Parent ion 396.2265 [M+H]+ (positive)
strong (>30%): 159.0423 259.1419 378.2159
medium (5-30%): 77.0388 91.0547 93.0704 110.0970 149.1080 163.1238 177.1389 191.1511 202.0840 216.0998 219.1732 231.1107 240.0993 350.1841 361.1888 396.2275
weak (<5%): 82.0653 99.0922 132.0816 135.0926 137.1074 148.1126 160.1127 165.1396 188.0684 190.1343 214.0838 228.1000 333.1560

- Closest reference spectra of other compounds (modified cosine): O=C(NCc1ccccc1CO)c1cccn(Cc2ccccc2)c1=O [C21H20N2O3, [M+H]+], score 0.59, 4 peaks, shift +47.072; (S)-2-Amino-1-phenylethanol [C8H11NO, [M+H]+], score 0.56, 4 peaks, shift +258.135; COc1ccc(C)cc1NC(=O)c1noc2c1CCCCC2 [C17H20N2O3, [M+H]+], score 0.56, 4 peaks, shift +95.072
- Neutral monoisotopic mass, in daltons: 395.2184
- Formula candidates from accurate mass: C18H29F4N3O2 (-0.9 ppm), C21H28F3N3O (+2.0 ppm), C18H35ClFN3OS (+4.8 ppm), C18H29N5O5 (+6.0 ppm); 51 CHNOPSFCl formulas within 10 ppm
- What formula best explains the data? C21H28F3N3O
- What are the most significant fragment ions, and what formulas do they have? 378.2159 C21H27F3N3+, 259.1419 C13H18F3N2+, 159.0423 C8H6F3+
- Which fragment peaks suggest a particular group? 91.0547 = benzyl/tropylium, 77.0388 = phenyl
- What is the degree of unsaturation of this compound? 8
- Functional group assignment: amide; primary amine; tertiary amine; benzene ring; trifluoromethyl
- Suggested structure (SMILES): NC1(C(=O)N2CCCN(Cc3ccc(C(F)(F)F)cc3)CC2)CC2(CCC2)C1
- MS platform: Bruker timsTOF Pro 2
- Collision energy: 20/40/60 eV combined
- CCS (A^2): 193.3
